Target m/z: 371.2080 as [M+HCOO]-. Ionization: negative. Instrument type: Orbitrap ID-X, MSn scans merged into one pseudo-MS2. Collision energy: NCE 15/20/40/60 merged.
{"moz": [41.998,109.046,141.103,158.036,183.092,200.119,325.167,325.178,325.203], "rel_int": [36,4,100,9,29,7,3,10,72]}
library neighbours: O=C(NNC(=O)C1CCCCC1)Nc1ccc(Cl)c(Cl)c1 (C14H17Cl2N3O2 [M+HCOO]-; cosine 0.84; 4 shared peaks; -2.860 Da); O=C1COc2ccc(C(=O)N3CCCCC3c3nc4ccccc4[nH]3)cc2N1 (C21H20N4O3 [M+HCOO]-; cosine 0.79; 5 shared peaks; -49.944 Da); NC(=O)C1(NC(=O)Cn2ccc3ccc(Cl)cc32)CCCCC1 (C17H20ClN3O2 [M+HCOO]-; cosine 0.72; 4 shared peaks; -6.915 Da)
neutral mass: 326.2107
candidate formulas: C9H24F2N10O (-1.4 ppm), C15H31FO6 (-2.1 ppm), C19H26N4O (-2.6 ppm), C11H28ClFN8 (-3.5 ppm); 12 CHNOPSFCl formulas within 5 ppm
formula: C19H26N4O
fragments: 325.203 C19H25N4O-, 141.103 C7H13N2O-, 41.998 CNO-
groups: amide; secondary amine; benzene ring; pyrrolidine; imidazole
smiles: CCC(NC(=O)CCC1CCNC1)c1ncc(-c2ccccc2)[nH]1
